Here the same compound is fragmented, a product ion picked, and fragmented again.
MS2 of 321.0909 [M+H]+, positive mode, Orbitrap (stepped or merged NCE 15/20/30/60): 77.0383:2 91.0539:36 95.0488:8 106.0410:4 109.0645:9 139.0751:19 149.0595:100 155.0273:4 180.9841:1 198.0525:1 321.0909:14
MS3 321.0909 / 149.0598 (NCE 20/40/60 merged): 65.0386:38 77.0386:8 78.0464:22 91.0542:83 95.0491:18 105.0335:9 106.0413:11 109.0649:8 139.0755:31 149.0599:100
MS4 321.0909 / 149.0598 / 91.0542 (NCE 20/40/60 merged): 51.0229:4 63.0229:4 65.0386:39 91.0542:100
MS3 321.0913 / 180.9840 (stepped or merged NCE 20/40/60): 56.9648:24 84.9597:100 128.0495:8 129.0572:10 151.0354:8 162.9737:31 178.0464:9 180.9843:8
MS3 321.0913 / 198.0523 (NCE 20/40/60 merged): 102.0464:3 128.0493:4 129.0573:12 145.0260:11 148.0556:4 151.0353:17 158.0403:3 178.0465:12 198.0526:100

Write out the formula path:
C15H17N2O4S+, minus C6H8N2O2S gives C9H9O2+, minus C2H2O2 gives C7H7+
C15H17N2O4S+, minus C8H14NO gives C7H3NO3S+
formula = C15H16N2O4S
smiles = Cc1ccc(C(=O)NCc2nc(C)c(C(=O)O)s2)cc1OC
